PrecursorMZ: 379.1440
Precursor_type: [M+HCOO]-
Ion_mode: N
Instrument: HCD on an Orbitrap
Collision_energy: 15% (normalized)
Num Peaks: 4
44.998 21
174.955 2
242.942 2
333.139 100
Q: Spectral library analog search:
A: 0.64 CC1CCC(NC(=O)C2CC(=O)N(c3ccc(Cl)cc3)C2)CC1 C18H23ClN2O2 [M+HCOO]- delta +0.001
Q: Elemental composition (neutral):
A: C16H22N4O2S
Q: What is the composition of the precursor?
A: C17H23N4O4S-
Q: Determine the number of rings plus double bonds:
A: 8
Q: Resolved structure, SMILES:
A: CCCCn1c(CNC(=O)c2ccc(OC)cc2)nnc1SC
